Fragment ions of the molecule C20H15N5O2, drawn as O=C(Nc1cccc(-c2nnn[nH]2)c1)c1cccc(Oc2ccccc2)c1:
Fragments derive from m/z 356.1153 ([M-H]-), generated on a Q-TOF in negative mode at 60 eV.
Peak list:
30-100%: 93.0348
5-30%: 222.0565 194.0605 103.0433
0-5%: 195.0448 180.0590 158.0360 118.0318
CCS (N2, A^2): 180.7
